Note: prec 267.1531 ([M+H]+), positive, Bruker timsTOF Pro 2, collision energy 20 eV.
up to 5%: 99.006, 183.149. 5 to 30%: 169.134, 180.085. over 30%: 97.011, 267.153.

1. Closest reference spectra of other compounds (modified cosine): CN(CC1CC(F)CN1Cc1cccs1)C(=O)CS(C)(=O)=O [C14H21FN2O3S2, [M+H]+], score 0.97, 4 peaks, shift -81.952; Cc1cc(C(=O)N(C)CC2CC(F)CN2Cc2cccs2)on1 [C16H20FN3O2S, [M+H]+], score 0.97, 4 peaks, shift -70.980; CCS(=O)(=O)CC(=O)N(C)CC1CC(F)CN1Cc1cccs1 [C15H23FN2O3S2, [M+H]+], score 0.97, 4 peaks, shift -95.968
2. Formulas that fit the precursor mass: C14H22N2OS (+2.0 ppm), C13H24ClFO2 (+3.5 ppm), C12H24FO3P (+4.2 ppm), C11H20F2N2O3 (+6.1 ppm), C16H20F2O (-9.0 ppm); 14 CHNOPSFCl formulas within 10 ppm
3. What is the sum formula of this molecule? C14H22N2OS
4. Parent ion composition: C14H23N2OS+
5. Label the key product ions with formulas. 180.085 C10H14NS+; 169.134 C9H17N2O+; 97.011 C5H5S+
6. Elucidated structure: CCCC(=O)NC1CCCN(Cc2cccs2)C1
